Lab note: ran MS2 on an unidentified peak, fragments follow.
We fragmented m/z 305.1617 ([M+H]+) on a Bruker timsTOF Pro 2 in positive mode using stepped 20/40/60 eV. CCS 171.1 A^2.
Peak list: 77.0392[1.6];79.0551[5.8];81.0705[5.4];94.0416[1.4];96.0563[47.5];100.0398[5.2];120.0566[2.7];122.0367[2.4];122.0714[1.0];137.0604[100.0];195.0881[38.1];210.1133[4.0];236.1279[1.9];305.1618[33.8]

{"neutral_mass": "304.1535", "formula": "C15H20N4O3", "name": "5-[(2S,4R)-1-(5-ethyl-4-methylfuran-2-carbonyl)-4-methoxypyrrolidin-2-yl]-1H-1,2,4-triazole", "smiles": "c1(CC)oc(C(=O)N2CC(OC)CC2c2ncn[nH]2)cc1C"}
